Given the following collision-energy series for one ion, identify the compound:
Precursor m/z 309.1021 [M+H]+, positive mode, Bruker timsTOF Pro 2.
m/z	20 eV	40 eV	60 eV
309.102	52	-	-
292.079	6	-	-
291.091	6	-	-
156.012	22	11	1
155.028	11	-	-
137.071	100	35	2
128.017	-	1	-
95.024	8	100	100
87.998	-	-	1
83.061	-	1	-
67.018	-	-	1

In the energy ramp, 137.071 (C7H9N2O+) starts as the base peak and 95.024 (C4H3N2O+) ends as it.
Q: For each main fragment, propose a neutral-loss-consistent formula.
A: 156.012 C6H6NO2S+, 155.028 C6H7N2OS+, 137.071 C7H9N2O+, 95.024 C4H3N2O+
Q: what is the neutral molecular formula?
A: C13H16N4O3S
Q: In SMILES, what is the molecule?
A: c1cc(C(=O)NCc2nc(C)c(C(=O)O)s2)nn1C(C)C
Q: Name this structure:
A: 4-methyl-2-({[1-(propan-2-yl)-1H-pyrazol-3-yl]formamido}methyl)-1,3-thiazole-5-carboxylic acid
